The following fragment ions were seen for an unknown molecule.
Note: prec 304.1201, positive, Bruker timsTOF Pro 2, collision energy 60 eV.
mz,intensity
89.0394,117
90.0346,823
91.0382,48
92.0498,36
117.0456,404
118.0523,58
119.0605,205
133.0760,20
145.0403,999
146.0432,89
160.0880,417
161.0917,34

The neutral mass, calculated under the [M+H]+ assumption, is 304.1201 - 1.0073 = 303.1128 Da.
Formula: C17H13N5O, +2.7 ppm, RDBE 14 (one of 35 candidates at 10 ppm).
Fragment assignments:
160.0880 C9H10N3+, loss of C8H4N2O
145.0403 C8H5N2O+, loss of C9H9N3
119.0605 C7H7N2+, loss of C10H7N3O
117.0456 C7H5N2+, loss of C10H9N3O
The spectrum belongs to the C17H13N5O compound O=C(c1n[nH]c2ccccc12)N1CCn2c1nc1ccccc12.
